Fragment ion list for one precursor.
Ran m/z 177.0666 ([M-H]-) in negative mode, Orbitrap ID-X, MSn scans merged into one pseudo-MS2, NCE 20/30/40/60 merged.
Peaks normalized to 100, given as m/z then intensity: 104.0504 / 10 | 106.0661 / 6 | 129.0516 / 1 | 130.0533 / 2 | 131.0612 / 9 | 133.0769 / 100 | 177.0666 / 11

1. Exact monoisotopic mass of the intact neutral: 178.0742
2. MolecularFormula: C9H10N2O2
3. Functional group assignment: carboxylic acid; pyridine
4. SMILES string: Nc1ncc2c(c1C(=O)O)CCC2
